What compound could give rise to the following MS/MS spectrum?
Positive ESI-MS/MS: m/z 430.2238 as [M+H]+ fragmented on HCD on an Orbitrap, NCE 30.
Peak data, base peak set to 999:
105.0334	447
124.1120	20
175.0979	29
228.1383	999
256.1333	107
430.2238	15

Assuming [M+H]+, subtracting the adduct gives 430.2238 - 1.0073 = 429.2165 Da for the neutral.
Formula: C25H27N5O2, +0.1 ppm, RDBE 15 (one of 47 candidates at 5 ppm).
Product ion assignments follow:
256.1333 C16H18NO2+, loss of C9H10N4
228.1383 C15H18NO+, loss of C10H10N4O
105.0334 C7H5O+, loss of C18H23N5O; benzoyl
Annotation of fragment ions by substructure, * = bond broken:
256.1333 *C(=O)C1CC2CCCCC2N1C(=O)c1ccccc1
228.1383 *C1CC2CCCCC2N1C(=O)c1ccccc1
105.0334 *C(=O)c1ccccc1
Taken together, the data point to Cn1cnnc1-c1cccc(NC(=O)C2CC3CCCCC3N2C(=O)c2ccccc2)c1 (C25H27N5O2).
Without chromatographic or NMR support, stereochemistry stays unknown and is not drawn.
